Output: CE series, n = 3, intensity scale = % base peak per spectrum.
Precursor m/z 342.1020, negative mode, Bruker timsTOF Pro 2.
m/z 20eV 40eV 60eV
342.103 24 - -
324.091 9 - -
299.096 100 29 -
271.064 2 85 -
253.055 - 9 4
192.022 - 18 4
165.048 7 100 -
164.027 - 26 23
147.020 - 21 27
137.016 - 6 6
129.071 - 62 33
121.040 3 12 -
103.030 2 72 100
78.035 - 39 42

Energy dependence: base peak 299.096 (C17H16ClN2O-) at low CE -> 103.030 (C6H3N2-) at high CE.
Question: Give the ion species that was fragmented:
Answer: [M-H]-
Question: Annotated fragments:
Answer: 299.096 C17H16ClN2O-, 271.064 C15H12ClN2O-, 192.022 C10H7ClNO-, 165.048 C10H10Cl-, 164.027 C9H7ClN-, 147.020 C7H3N2O2-, 129.071 C10H9-, 121.040 C6H5N2O-
Question: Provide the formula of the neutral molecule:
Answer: C18H18ClN3O2
Question: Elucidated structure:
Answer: NC(=O)c1ncccc1C(=O)NCC1(c2ccc(Cl)cc2)CCC1
